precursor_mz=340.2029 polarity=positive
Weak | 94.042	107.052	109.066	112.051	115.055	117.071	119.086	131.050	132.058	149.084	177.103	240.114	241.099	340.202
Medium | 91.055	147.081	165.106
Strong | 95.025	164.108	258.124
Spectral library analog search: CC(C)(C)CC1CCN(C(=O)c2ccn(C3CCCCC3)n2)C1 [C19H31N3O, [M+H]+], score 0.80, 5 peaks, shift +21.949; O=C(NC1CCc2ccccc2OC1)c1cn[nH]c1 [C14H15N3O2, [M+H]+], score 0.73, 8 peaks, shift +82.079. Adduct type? [M+H]+. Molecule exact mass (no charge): 339.1947. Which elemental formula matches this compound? C20H25N3O2. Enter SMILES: COc1cccc(C2(NC(=O)c3ccn(C4CCCCC4)n3)CC2)c1. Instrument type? Bruker timsTOF Pro 2. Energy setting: 20/40/60 eV combined. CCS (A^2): 184.6.
